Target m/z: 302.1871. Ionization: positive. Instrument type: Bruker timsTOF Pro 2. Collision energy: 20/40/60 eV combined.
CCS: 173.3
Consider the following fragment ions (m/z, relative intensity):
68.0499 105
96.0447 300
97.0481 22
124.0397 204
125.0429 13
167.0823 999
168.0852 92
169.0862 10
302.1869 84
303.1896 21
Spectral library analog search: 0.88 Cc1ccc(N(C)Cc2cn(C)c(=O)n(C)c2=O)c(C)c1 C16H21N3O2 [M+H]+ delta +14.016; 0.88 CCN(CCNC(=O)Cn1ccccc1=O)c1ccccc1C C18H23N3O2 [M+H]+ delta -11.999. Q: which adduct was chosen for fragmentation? [M+H]+. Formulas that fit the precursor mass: C8H25FN7O2P (+2.3 ppm), C17H23N3O2 (+2.6 ppm), C10H20FN9O (+7.8 ppm), C12H21F2N7 (-9.4 ppm); 15 CHNOPSFCl formulas within 10 ppm. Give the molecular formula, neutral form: C17H23N3O2. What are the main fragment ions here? 167.0823 C8H11N2O2+; 124.0397 C6H6NO2+; 96.0447 C5H6NO+; 68.0499 C4H6N+. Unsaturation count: 8. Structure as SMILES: CCN(CCNC(=O)c1oc(C)nc1C)c1ccccc1C.
